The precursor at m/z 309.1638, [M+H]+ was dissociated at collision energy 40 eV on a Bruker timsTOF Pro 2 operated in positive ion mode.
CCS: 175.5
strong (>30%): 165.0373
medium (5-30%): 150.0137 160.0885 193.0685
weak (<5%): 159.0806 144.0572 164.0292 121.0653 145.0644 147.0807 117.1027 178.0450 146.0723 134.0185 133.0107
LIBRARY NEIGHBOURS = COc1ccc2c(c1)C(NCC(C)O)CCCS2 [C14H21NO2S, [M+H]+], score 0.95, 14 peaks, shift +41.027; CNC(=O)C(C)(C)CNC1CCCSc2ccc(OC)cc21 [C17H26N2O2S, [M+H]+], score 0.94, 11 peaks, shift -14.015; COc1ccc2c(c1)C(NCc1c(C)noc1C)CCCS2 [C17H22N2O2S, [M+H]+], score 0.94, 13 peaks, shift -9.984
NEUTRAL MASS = 308.1558
FORMULA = C16H24N2O2S
FRAGMENTS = 193.0685 C11H13OS+; 165.0373 C9H9OS+; 160.0885 C11H12O+; 159.0806 C11H11O+; 150.0137 C8H6OS+
GROUPS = amide, methoxy, secondary amine, thioether, benzene ring
SMILES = CCN(C)C(=O)CNC1CCCSc2ccc(OC)cc21
